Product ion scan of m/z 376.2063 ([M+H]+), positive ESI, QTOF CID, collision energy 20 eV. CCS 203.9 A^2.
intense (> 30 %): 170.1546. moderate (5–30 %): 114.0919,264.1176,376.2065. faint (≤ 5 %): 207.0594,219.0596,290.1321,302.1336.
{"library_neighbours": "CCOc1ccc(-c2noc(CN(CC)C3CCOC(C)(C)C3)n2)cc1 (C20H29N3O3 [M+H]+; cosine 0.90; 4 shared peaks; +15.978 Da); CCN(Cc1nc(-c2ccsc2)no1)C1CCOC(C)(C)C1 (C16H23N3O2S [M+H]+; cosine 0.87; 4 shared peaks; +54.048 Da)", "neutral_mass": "375.1980", "candidate_formulas": "C20H29N3O2S (+2.6 ppm), C19H31ClFNO3 (+3.7 ppm), C15H29F4N3OS (+6.1 ppm); 57 CHNOPSFCl formulas within 10 ppm", "formula": "C20H29N3O2S", "fragments": "264.1176 C13H18N3OS+; 170.1546 C10H20NO+; 114.0919 C6H12NO+", "smiles": "CCN(Cc1nnc(-c2cc3c(s2)CCCC3)o1)C1CCOC(C)(C)C1"}
